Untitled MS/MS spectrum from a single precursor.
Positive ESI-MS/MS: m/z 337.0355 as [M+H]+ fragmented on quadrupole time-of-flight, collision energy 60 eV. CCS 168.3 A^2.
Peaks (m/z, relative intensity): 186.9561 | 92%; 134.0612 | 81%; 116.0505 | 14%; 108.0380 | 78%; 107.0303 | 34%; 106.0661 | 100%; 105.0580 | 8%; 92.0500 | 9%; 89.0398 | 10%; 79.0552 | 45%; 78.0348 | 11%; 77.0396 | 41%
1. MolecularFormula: C15H14BrFN2O
2. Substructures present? amide, secondary amine, benzene ring, aryl fluoride, aryl bromide
3. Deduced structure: NC(=O)c1cccc(CNCc2c(F)cccc2Br)c1
